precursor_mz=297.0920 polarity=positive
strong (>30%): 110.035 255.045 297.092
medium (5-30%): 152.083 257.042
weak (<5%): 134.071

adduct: [M+H]+
neutral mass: 296.0840
formula: C13H14ClFN4O
fragments: 255.045 C10H9ClFN4O+, 152.083 C7H10N3O+, 110.035 C4H4N3O+
smiles: CC(C)n1ncc(C(=O)Nc2ccc(F)c(Cl)c2)c1N
name: 5-amino-N-(3-chloro-4-fluorophenyl)-1-(propan-2-yl)-1H-pyrazole-4-carboxamide
instrument: Bruker timsTOF Pro 2
collision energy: 20 eV
ccs: 169.2
